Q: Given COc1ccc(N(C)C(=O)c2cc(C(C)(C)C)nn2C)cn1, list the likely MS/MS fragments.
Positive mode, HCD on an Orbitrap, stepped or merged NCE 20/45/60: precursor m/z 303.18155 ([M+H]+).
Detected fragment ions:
Strong, above 30% of base peak: [137.07099 [C7H9N2O+], 303.18171 [C16H23N4O2+]]
Medium, 5-30%: [57.06983 [C4H9+], 109.03962 [C5H5N2O+], 109.07593 [C6H9N2+], 122.07126 [C6H8N3+], 165.06598 [C8H9N2O2+], 247.11916 [C12H15N4O2+]]
